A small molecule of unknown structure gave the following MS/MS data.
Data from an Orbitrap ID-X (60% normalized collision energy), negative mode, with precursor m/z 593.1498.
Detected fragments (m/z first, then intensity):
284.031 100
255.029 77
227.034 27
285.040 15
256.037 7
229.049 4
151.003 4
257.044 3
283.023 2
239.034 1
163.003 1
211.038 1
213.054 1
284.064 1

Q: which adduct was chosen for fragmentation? [M-H]-. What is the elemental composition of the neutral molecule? C27H30O15. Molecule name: Kaempferol-3-O-glucosyl(1-2)rhamnoside. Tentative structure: OC1C(CO)OC(OC2C(Oc3c(-c4ccc(O)cc4)oc4cc(O)cc(O)c4c3=O)OC(C)C(O)C2O)C(O)C1O.
